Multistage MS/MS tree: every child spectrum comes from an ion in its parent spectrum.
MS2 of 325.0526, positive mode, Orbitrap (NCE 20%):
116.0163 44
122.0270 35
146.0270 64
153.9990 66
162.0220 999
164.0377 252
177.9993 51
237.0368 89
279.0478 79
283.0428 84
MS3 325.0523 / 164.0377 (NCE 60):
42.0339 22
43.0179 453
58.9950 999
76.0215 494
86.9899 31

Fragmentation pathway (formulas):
C10H17N2O6S2+, minus C5H7NO3S gives C5H10NO3S+
1. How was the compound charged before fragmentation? [M+H]+
2. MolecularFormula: C10H16N2O6S2
3. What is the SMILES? CC(=O)NC(CSSCC(NC(C)=O)C(=O)O)C(=O)O
4. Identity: N,N'-Diacetyl-L-cystine
